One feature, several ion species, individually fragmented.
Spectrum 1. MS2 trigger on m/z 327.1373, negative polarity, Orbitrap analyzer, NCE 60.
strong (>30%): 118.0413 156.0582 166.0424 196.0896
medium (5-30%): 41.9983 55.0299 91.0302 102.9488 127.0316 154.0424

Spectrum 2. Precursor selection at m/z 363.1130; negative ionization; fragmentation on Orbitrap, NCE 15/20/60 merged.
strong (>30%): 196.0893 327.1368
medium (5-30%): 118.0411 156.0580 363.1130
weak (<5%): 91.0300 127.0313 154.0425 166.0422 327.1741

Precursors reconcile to 328.1446 from 327.1373 as [M-H]-, 328.1436 from 363.1130 as [M+Cl]-.
Formula	C16H17FN6O
Fragments	from the [M-H]- precursor, 196.0896 C9H11FN3O-, 166.0424 C7H5FN3O-, 156.0582 C6H7FN3O-, 118.0413 C6H4N3-, 91.0302 C5H3N2-
Smiles	N#Cc1ccc(N2CC(CN(C)c3nc(C)c(F)c(=O)[nH]3)C2)nc1
